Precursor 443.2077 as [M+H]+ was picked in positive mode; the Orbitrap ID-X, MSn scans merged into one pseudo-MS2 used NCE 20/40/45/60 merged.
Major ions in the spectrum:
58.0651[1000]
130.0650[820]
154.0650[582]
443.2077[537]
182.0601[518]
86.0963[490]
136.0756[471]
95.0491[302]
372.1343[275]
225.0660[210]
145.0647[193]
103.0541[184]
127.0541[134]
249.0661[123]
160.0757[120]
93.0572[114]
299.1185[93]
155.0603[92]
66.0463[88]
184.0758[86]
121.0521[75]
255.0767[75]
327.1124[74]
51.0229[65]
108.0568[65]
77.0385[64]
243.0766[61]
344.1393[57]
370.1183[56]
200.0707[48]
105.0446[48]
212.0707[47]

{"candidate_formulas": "C26H26N4O3 (-0.2 ppm), C23H27FN4O4 (-2.7 ppm), C14H29F2N8O4P (-3.0 ppm), C25H31ClN2O3 (-4.3 ppm), C20H31ClN4O5 (+4.8 ppm); 79 CHNOPSFCl formulas within 5 ppm", "formula": "C26H26N4O3", "fragments": "372.1343 C22H18N3O3+; 154.0650 C11H8N+; 130.0650 C9H8N+; 86.0963 C5H12N+; 58.0651 C3H8N+", "smiles": "COc1ccc2c(c1)c(C1=C(c3c[nH]c4ccccc34)C(=O)NC1=O)cn2CCCN(C)C"}
